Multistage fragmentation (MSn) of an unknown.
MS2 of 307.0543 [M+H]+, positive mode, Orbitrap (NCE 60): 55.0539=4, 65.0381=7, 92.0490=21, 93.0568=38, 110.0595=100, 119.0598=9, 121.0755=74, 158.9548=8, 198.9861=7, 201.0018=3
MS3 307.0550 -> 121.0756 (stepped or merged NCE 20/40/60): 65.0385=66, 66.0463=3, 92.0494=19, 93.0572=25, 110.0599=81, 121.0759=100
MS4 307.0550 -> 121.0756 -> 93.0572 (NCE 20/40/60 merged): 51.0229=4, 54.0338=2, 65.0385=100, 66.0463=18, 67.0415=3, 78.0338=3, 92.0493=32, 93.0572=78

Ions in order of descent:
C13H16BrN4+ -(C6H7BrN2)-> C7H9N2+ -(CH2N)-> C6H7N+
Formula	C13H15BrN4
Name	2-({3-[(4-bromo-1H-pyrazol-1-yl)methyl]azetidin-1-yl}methyl)pyridine
Smiles	c1c(Br)cnn1CC1CN(Cc2ccccn2)C1
